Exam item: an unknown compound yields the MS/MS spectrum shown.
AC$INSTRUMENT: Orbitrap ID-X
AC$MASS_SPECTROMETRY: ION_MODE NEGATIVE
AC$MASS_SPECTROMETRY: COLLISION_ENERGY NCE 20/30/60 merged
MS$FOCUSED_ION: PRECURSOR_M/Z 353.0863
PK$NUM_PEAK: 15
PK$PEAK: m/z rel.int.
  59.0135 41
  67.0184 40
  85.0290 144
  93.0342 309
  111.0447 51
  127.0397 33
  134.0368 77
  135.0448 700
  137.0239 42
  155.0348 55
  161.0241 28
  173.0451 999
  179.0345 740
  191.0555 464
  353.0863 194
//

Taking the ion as [M-H]-, the neutral mass is 353.0863 + 1.0073 = 354.0936 Da.
Candidates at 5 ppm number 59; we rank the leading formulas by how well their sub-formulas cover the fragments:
C12H14N6O7 +3.3 ppm, 100%
C16H18O9 -4.3 ppm, 100%
C10H19N4O8P -1.3 ppm, 99%
C14H17F3O7 +2.7 ppm, 99%
Equal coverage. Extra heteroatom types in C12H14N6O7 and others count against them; C16H18O9 stands (-4.3 ppm, RDBE 8).
Interpretation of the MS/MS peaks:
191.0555 C7H11O6-, loss of a caffeoyl unit (C9H6O3); quinate
179.0345 C9H7O4-, loss of C7H10O5; caffeate
173.0451 C7H9O5-, loss of C9H8O4
155.0348 C7H7O4-, loss of C9H10O5
135.0448 C8H7O2-, loss of C8H10O7
134.0368 C8H6O2-, loss of C8H11O7
111.0447 C6H7O2-, loss of C10H10O7
93.0342 C6H5O-, loss of C10H12O8
85.0290 C4H5O2-, loss of C12H12O7
Pieces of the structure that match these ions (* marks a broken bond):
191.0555 *OC1C(O)CC(O)(C(=O)O)CC1O
179.0345 *OC(=O)C=Cc1ccc(O)c(O)c1
173.0451 *C1C(O)CC(O)(C(=O)O)CC1O
135.0448 *C=Cc1ccc(O)c(O)c1
Verdict: Cryptochlorogenic acid, formula C16H18O9, SMILES O=C(C=Cc1ccc(O)c(O)c1)OC1C(O)CC(O)(C(=O)O)CC1O.
Classification: Organooxygen compounds / Alcohols and polyols
Biological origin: Prunus domestica, Morus alba, Cynara cardunculus and 23 more
